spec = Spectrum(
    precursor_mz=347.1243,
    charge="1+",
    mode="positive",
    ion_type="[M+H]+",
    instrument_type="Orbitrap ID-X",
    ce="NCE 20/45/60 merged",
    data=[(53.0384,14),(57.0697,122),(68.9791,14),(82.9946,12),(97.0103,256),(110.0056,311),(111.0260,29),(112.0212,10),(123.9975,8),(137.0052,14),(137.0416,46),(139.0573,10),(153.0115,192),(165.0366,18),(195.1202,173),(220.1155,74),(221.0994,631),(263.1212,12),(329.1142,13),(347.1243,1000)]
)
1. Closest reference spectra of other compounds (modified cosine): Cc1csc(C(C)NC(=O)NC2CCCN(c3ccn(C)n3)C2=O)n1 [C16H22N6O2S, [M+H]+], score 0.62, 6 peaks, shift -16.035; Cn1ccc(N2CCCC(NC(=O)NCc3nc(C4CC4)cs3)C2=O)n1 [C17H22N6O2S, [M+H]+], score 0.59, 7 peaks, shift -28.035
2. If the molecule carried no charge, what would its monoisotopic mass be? 346.1174
3. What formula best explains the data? C18H22N2OS2
4. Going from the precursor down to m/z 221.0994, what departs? C5H6N2S
5. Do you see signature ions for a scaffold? 57.0697 = butyl cation
6. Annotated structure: CC(C)(C)C1CCc2c(C(=O)NN=Cc3cccs3)csc2C1
